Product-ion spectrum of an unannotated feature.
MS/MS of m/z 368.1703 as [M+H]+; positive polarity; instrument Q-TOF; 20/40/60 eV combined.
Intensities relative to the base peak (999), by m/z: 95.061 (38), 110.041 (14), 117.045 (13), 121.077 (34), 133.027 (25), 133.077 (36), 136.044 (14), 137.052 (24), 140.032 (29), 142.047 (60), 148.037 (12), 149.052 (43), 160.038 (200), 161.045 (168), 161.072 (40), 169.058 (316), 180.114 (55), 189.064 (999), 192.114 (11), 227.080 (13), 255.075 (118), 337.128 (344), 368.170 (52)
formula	C17H20F3N5O
smiles	c1cnc(CNCC2CC(=O)N(C)C2c2cnn(C)c2)c(C(F)(F)F)c1
